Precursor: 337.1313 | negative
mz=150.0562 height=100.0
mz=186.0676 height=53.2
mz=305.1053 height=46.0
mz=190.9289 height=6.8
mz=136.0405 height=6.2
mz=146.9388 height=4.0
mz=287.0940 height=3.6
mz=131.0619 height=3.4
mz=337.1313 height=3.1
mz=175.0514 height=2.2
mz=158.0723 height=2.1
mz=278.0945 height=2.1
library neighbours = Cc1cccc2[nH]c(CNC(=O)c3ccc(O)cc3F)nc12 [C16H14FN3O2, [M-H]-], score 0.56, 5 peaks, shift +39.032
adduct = [M-H]-
neutral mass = 338.1379
formula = C18H18N4O3
precursor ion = C18H17N4O3-
neutral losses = CH4O (methanol) to 305.1053
rdbe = 12
smiles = COC(=O)c1ccccc1NC(=O)CNCn1cnc2ccccc21
name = methyl 2-({[(1H-benzimidazol-1-ylmethyl)amino]acetyl}amino)benzoate
instrument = Orbitrap ID-X
collision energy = NCE 15
